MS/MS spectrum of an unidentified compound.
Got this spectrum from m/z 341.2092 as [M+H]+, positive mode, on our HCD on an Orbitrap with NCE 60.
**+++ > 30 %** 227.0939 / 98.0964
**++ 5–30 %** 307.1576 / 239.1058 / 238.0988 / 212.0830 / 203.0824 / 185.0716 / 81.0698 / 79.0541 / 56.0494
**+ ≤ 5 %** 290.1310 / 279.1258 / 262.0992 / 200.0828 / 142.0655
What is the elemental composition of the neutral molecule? C18H24N6O. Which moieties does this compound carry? amide, primary amine, aniline nitrogen, benzene ring, pyrimidine. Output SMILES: Cc1cccc(Nc2nc(NC3CCCCC3N)ncc2C(N)=O)c1.
